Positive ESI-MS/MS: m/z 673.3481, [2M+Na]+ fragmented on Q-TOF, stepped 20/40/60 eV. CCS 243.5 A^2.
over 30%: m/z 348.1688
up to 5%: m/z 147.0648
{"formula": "C19H23N3O2", "precursor_ion": "C38H46N6NaO4+"}
